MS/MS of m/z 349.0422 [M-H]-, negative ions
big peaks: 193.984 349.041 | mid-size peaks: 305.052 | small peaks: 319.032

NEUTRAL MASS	350.0492
CANDIDATE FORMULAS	C16H12ClF5O (-0.6 ppm), C16H15ClN2O3S (+0.8 ppm), C9H17F2N2O6PS (-5.2 ppm), C13H16Cl2F4O2 (+8.9 ppm), C10H13F3O10 (+9.7 ppm); 133 CHNOPSFCl formulas within 10 ppm
FORMULA	C16H15ClN2O3S
FRAGMENTS	305.052 C15H14ClN2OS-, 193.984 C9H5ClNS-
NEUTRAL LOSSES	CO2 (carbon dioxide) to 305.052
SMILES	CC1(C(=O)O)CCN(C(=O)c2cnc(-c3ccccc3Cl)s2)C1
INSTRUMENT	Bruker timsTOF Pro 2
COLLISION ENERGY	20/40/60 eV combined
CCS	199.7
